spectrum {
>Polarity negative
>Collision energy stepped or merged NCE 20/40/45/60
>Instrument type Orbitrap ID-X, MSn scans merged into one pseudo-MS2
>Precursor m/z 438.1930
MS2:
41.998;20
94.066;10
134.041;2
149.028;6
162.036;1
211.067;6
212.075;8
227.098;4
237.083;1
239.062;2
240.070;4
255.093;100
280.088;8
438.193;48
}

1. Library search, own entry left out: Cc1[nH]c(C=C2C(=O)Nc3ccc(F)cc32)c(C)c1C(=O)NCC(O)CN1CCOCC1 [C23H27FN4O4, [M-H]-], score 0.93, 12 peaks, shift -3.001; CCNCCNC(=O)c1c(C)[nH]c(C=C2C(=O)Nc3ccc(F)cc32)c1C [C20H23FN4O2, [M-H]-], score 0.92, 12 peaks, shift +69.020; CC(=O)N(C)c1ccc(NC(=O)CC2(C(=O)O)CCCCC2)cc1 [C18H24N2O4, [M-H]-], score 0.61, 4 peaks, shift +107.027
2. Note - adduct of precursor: [M-H]-
3. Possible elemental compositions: C21H26ClN9 (+0.7 ppm), C16H31F2N7OS2 (+0.7 ppm), C13H32F3N7O2S2 (-1.9 ppm), C23H26FN5O3 (-3.9 ppm); 61 CHNOPSFCl formulas within 5 ppm
4. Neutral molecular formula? C23H26FN5O3
5. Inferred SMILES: Cc1[nH]c(C=C2C(=O)Nc3ccc(F)cc32)c(C)c1C(=O)NC1CCN(C(=O)N(C)C)C1
6. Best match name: Vorolanib
